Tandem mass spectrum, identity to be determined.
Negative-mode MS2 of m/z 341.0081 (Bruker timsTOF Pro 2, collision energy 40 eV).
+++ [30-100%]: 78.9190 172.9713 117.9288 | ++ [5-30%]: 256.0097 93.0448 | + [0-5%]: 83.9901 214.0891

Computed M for [M-H]-: 341.0081 + 1.0073 = 342.0154
The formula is C12H15BrN4OS (+1.1 ppm, RDBE 7).
Main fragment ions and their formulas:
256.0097 C9H11BrN3O-, loss of C3H3NS
172.9713 C5H6BrN2-, loss of C7H8N2OS
93.0448 C5H5N2-, loss of C7H9BrN2OS
78.9190 Br-, loss of C12H14N4OS; bromide
Fragment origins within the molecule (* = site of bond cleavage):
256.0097 *C(C)(C)NC(=O)c1[nH]nc(CC)c1Br
172.9713 *c1[nH]nc(CC)c1Br
93.0448 *c1[nH]nc(CC)c1*
Record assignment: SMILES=CCc1n[nH]c(C(=O)NC(C)(C)c2nccs2)c1Br; formula=C12H15BrN4OS
